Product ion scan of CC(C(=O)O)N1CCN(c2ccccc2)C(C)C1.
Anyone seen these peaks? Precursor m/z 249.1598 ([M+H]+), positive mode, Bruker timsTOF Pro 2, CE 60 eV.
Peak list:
> 77.039	100
> 91.055	36
> 93.057	10
> 103.055	18
> 104.050	20
> 106.066	41
> 117.058	11
> 118.065	64
> 120.081	23
> 132.081	11
> 134.097	34
